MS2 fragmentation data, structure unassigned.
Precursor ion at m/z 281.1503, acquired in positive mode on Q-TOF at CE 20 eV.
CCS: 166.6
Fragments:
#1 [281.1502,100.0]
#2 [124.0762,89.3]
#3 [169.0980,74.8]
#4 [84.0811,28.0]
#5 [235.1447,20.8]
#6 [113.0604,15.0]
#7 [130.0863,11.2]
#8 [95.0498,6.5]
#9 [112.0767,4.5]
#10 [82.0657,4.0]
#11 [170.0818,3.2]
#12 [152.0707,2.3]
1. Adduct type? [M+H]+
2. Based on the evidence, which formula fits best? C14H20N2O4
3. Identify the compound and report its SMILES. Cc1noc(C)c1C(C)C(=O)NC(C)(C(=O)O)C1CC1
